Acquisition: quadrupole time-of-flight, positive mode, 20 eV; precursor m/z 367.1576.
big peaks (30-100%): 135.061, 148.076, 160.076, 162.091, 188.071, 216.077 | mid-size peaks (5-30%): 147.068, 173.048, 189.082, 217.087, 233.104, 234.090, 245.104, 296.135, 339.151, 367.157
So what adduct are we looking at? [M+H]+
Candidate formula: C20H19FN4O2
Substructures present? amide, methoxy, benzene ring, aryl fluoride
Which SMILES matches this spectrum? COc1cccc(-n2nnc(C(=O)NC3CC3c3cccc(F)c3)c2C)c1
